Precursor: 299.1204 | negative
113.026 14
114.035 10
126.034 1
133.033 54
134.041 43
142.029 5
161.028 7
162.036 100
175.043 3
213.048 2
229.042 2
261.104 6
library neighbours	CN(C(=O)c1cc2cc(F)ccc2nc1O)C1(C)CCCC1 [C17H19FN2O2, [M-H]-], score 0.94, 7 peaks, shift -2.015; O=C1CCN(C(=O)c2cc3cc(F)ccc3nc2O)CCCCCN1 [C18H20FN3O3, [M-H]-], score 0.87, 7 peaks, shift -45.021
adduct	[M-H]-
neutral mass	300.1274
candidate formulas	C11H25ClN2O3S (+0.8 ppm), C17H17FN2O2 (+0.9 ppm), C7H15F3N8O2 (+2.2 ppm), C12H26ClO4P (+6.5 ppm), C10H22FN2O5P (+8.8 ppm); 37 CHNOPSFCl formulas within 10 ppm
formula	C17H17FN2O2
name	3-[(3aR,6aS)-octahydrocyclopenta[c]pyrrole-2-carbonyl]-6-fluoroquinolin-2-ol
smiles	O=C(c1cc2cc(F)ccc2nc1O)N1CC2CCCC2C1
instrument	Bruker timsTOF Pro 2
collision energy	60 eV
ccs	171.8
